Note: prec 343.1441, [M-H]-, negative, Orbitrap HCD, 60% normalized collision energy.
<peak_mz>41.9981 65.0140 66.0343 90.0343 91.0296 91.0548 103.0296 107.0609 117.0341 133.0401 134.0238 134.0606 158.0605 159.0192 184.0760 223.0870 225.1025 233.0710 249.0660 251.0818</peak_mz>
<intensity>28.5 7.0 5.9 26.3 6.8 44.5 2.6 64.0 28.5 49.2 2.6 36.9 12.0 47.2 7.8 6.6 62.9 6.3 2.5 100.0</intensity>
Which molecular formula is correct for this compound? C22H20N2O2
Report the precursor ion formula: C22H19N2O2-
Characteristic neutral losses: C7H8 (toluene) to 251.0818
Notable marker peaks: 41.9981 = cyanate
Predicted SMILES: Cc1ccc(NC(=O)c2cccc(NC(=O)Cc3ccccc3)c2)cc1
